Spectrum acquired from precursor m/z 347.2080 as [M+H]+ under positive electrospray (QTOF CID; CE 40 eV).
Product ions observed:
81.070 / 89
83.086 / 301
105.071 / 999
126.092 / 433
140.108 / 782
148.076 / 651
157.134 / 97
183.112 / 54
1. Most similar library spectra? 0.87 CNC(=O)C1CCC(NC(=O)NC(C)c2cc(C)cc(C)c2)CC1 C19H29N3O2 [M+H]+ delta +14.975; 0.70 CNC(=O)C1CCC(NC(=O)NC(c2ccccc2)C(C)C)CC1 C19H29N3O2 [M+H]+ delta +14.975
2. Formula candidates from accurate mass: C18H26N4O3 (+0.7 ppm), C16H28F2N4S (+1.3 ppm), C10H27FN6O6 (+9.0 ppm); 28 CHNOPSFCl formulas within 10 ppm
3. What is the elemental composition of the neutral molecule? C18H26N4O3
4. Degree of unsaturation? 8
5. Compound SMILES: CNC(=O)C1CCC(NC(=O)NCc2ccc(CC(N)=O)cc2)CC1
